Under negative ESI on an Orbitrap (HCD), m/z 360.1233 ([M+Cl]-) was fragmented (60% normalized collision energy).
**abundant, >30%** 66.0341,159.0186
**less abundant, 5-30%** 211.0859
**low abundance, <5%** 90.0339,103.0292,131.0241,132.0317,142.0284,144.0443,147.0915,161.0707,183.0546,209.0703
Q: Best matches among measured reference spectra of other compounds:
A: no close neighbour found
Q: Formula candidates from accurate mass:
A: C17H19N5O2 (+0.1 ppm), C9H23N7O4S (+2.1 ppm), C12H20ClN9 (+2.7 ppm), C11H25Cl2N7 (-2.9 ppm); 15 CHNOPSFCl formulas within 5 ppm
Q: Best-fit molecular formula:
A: C17H19N5O2
Q: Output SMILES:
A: CC(C)n1nnc2ccc(NC(=O)CCn3cccc3)cc2c1=O
